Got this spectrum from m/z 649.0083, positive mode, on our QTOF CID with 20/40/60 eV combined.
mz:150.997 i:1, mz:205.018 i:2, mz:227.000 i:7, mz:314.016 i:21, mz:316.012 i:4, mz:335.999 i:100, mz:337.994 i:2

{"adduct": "[2M+Na]+", "formula": "C13H7N5OS2", "fragments": "335.999 C13H7N5NaOS2+", "name": "2-{pyrido[2,3-b]pyrazin-6-ylsulfanyl}-5-(thiophen-2-yl)-1,3,4-oxadiazole", "smiles": "c1cnc2ccc(Sc3nnc(-c4cccs4)o3)nc2n1"}
